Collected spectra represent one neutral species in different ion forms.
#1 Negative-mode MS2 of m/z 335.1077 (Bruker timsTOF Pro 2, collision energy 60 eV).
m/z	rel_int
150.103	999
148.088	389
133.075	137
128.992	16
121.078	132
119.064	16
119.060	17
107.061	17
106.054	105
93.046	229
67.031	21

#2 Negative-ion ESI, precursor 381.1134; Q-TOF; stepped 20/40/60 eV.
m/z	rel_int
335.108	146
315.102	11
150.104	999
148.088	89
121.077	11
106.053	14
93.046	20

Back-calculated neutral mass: 336.1150 from 335.1077 as [M-H]-, 336.1152 from 381.1134 as [M+HCOO]-.
FORMULA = C16H18ClFN4O
FRAGMENTS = from the [M-H]- precursor, 150.103 C8H12N3-; 148.088 C8H10N3-; 133.075 C8H9N2-; 106.054 C6H6N2-; 93.046 C5H5N2-
SMILES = N(Cc1ccc(Cl)cc1F)C(=O)N1CCC(c2ccn[nH]2)CC1
